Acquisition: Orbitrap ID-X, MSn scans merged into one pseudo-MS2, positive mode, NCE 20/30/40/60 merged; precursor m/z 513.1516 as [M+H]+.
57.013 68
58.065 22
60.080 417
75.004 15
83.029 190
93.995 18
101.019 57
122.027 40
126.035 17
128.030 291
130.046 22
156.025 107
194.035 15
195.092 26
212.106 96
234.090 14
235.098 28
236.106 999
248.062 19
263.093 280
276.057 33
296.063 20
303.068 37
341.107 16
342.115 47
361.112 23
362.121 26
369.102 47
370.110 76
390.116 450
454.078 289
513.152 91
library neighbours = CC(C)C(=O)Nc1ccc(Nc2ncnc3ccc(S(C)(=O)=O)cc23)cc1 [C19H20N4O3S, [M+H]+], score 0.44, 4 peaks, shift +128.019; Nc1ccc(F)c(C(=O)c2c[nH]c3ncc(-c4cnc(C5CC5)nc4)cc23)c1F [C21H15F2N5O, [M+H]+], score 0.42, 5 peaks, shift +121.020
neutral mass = 512.1442
formula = C24H22F2N6O3S
fragments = 454.078 C21H14F2N5O3S+; 390.116 C21H14F2N5O+; 263.093 C15H11N4O+; 128.030 C6H4F2N+; 60.080 C3H10N+
groups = ketone, aniline nitrogen, sulfonamide, benzene ring, pyridine, pyrimidine, aryl fluoride
smiles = CCN(C)S(=O)(=O)Nc1ccc(F)c(C(=O)c2c[nH]c3ncc(-c4cnc(C5CC5)nc4)cc23)c1F
